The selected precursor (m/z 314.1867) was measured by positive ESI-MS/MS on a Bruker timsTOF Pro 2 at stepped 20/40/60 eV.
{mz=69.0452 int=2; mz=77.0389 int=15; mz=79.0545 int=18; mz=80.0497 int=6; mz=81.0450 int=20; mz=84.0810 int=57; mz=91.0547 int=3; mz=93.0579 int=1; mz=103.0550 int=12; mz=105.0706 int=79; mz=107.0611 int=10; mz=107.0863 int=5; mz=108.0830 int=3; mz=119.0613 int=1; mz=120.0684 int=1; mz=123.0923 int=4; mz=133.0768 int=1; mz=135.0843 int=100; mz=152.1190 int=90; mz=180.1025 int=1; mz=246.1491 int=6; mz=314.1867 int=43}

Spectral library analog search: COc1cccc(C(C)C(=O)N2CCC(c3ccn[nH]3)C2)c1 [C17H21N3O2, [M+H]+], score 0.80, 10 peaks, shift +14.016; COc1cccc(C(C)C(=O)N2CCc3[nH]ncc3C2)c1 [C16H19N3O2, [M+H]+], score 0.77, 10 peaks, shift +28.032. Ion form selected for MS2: [M+H]+. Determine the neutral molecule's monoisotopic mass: 313.1790. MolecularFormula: C18H23N3O2. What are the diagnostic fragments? 84.0810 = tetrahydropyridinium (piperidine type), 77.0389 = phenyl. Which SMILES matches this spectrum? COc1ccc(C)cc1CC(=O)N1CCCCC1c1cn[nH]c1. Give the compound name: 2-(2-methoxy-5-methylphenyl)-1-[2-(1H-pyrazol-4-yl)piperidin-1-yl]ethan-1-one.
